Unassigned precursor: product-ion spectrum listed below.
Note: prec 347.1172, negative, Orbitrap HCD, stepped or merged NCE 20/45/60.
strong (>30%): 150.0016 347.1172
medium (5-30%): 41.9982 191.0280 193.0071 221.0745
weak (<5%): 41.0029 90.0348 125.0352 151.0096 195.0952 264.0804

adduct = [M-H]-
precursor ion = C16H19N4O3S-
fragments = 264.0804 C12H14N3O2S-; 221.0745 C11H13N2OS-; 193.0071 C8H5N2O2S-; 191.0280 C9H7N2OS-; 151.0096 C7H5NOS-; 150.0016 C7H4NOS-; 125.0352 C5H5N2O2-; 41.9982 CNO-
diagnostic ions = 41.9982 = cyanate
formula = C16H20N4O3S
groups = amide; tertiary amine; thiophene
smiles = Cc1cc(C(=O)Nc2sc3c(c2C(N)=O)CCN(C(C)C)C3)no1
